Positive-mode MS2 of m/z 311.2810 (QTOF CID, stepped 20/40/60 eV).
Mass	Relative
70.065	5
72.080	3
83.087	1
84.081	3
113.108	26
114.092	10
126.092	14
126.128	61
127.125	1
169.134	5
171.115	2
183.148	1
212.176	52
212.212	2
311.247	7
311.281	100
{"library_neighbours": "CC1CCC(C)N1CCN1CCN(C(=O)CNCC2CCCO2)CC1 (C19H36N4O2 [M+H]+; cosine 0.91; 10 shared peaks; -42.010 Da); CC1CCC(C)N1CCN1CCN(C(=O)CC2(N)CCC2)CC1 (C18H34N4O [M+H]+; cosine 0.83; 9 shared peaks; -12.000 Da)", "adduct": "[M+H]+", "candidate_formulas": "C17H34N4O (+1.5 ppm), C10H31FN10 (+6.5 ppm)", "formula": "C17H34N4O", "fragments": "212.176 C11H22N3O+, 169.134 C9H17N2O+, 126.128 C8H16N+, 126.092 C7H12NO+, 114.092 C6H12NO+, 113.108 C6H13N2+, 72.080 C4H10N+, 70.065 C4H8N+", "groups": "amide, primary amine, tertiary amine, piperazine, pyrrolidine", "smiles": "CC1CCC(C)N1CCN1CCN(C(=O)C(C)(C)CN)CC1", "name": "3-amino-1-{4-[2-(2,5-dimethylpyrrolidin-1-yl)ethyl]piperazin-1-yl}-2,2-dimethylpropan-1-one"}
